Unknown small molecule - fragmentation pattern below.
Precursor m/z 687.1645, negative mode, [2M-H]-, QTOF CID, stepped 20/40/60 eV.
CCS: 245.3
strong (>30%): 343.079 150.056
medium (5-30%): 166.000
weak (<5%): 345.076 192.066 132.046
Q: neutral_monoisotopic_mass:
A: 344.0864
Q: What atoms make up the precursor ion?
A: C28H39N4O8S4-
Q: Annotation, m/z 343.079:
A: C14H19N2O4S2-
Q: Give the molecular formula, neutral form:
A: C14H20N2O4S2
Q: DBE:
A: 6
Q: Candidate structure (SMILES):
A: Cc1ccc(C(=O)NCCS(=O)(=O)N2CCSCC2)c(O)c1
